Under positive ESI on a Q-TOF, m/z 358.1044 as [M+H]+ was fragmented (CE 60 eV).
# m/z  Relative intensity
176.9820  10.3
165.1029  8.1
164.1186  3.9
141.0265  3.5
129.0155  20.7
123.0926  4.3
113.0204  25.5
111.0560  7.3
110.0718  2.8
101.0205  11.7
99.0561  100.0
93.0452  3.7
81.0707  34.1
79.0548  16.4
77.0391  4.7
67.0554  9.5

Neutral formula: C15H17F2N3O3S. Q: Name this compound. 2,4-difluoro-N-[(1S,3R)-3-[(5-methyl-1,3,4-oxadiazol-2-yl)methyl]cyclopentyl]benzene-1-sulfonamide. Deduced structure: C1C(Cc2nnc(C)o2)CCC1NS(=O)(=O)c1ccc(F)cc1F.
